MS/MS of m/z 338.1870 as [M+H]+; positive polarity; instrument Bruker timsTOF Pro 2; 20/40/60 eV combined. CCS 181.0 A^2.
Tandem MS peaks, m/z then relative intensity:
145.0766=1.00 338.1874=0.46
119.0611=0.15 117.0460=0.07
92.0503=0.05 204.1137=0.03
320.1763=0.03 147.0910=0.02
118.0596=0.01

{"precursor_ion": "C20H24N3O2+", "formula": "C20H23N3O2", "rdbe": "11", "groups": "alcohol; methoxy; tertiary amine; benzene ring; pyridine; pyrrolidine; imidazole", "smiles": "COc1cccc(C2CC(O)CN2Cc2cn3c(C)cccc3n2)c1"}
